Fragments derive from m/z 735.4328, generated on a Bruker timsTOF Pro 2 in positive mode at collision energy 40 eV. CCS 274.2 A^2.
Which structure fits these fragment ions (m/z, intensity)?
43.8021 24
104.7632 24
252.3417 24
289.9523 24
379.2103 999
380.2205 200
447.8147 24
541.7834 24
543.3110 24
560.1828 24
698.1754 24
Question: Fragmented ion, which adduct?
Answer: [2M+Na]+
Question: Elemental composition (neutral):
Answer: C20H28N4O2
